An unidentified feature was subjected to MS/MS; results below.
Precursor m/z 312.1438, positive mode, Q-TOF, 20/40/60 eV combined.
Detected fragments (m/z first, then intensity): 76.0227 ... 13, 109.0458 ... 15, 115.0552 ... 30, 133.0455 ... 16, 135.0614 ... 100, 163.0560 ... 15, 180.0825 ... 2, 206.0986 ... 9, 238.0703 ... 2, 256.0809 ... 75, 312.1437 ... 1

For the [M+H]+ case the neutral comes to 312.1438 - 1.0073 = 311.1365 Da.
Elemental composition C16H22FNO2S (+3.2 ppm, RDBE 6), picked from 25 formulas within 10 ppm.
Fragment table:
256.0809 C12H15FNO2S+, loss of butene (C4H8)
163.0560 C10H8FO+, loss of C6H15NOS
135.0614 C9H8F+, loss of C7H15NO2S
133.0455 C9H6F+, loss of C7H17NO2S
109.0458 C7H6F+, loss of C9H17NO2S; fluorobenzyl
Give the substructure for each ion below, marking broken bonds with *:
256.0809 *S(=O)CCNC(=O)C1(c2ccc(F)cc2)CC1
163.0560 *C(=O)C1(c2ccc(F)cc2)CC1
135.0614 *C1(c2ccc(F)cc2)CC1
133.0455 *C1(c2ccc(F)cc2)CC1
The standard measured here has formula C16H22FNO2S and structure c1(C2(C(=O)NCCS(=O)C(C)(C)C)CC2)ccc(F)cc1.
